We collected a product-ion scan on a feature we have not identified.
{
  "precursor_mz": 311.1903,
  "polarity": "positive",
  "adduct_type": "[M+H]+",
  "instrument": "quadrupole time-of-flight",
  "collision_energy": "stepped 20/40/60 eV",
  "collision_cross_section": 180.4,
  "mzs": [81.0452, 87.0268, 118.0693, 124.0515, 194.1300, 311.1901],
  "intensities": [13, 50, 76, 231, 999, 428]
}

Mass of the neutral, [M+H]+ basis: 311.1903 - 1.0073 = 310.1830 Da
Accurate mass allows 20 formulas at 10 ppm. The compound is C15H26N4OS (+0.9 ppm, 5 rings plus double bonds).
Which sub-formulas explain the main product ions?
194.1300 C10H16N3O+, loss of C5H11NS
124.0515 C5H6N3O+, loss of C10H21NS
118.0693 C5H12NS+, loss of C10H15N3O
87.0268 C4H7S+, loss of C11H20N4O
Putative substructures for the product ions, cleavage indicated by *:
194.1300 *C(=O)Nc1cnn(CCC(C)C)c1C
124.0515 *C(=O)Nc1cnn(*)c1C
118.0693 *N(C)C1CCSC1
87.0268 *C1CCSC1
Compound: 1-methyl-3-[5-methyl-1-(3-methylbutyl)-1H-pyrazol-4-yl]-1-(thiolan-3-yl)urea. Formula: C15H26N4OS. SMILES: Cc1c(NC(=O)N(C)C2CCSC2)cnn1CCC(C)C.
